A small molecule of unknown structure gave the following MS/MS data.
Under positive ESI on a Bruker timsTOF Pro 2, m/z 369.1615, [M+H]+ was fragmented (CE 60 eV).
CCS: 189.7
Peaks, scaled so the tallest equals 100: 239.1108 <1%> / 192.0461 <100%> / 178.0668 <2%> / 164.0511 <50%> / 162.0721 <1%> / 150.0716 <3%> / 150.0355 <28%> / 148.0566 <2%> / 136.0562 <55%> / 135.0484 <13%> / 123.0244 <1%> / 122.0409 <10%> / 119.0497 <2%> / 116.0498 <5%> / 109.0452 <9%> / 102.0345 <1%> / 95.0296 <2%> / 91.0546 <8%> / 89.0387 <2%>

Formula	C21H21FN2O3
Smiles	Cc1ccccc1C1CN(C(=O)c2cc3c(cc2F)NC(=O)CC3)CCO1
